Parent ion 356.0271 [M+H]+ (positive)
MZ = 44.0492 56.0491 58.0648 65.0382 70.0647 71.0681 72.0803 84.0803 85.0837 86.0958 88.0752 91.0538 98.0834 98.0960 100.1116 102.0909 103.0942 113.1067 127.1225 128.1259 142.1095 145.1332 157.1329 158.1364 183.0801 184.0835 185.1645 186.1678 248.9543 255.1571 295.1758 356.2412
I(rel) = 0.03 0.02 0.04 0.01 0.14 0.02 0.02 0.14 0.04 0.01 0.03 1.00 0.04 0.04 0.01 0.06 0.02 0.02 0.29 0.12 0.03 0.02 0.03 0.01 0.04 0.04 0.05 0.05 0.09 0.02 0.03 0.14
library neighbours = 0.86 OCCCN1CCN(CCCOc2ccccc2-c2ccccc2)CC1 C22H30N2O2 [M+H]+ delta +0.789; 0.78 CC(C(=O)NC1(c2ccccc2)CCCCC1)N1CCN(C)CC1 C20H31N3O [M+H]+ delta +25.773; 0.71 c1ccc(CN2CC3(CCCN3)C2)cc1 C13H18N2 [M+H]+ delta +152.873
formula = C18H14BrNO2
fragments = 248.9543 C11H6BrO2+, 91.0538 C7H7+
instrument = Orbitrap ID-X
collision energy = NCE 45%
